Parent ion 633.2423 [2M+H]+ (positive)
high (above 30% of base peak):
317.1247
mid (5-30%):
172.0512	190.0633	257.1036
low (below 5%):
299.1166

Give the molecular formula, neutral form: C15H16N4O4
Exercise: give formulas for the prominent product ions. 317.1247 C15H17N4O4+; 257.1036 C13H13N4O2+; 172.0512 C9H6N3O+
Identify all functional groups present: carboxylic acid, amide, benzene ring, morpholine
What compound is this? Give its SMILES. O=C(O)CC1CN(C(=O)c2cccc(-n3cncn3)c2)CCO1
Give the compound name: 2-{4-[3-(1H-1,2,4-triazol-1-yl)benzoyl]morpholin-2-yl}acetic acid
Instrument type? Bruker timsTOF Pro 2
Which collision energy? 40 eV
Collision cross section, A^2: 256.3
